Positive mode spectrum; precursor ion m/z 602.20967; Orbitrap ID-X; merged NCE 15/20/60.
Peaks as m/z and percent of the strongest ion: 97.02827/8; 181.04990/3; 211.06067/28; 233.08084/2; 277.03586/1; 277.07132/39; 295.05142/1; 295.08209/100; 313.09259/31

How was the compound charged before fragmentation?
[M+NH4]+
Determine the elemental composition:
C26H32O15
Which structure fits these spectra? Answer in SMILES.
COc1cc(C(=O)OCC2(O)COC(OC3C(Oc4ccc(O)cc4)OC(CO)C(O)C3O)C2O)cc(OC)c1O
Name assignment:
Seguinoside F
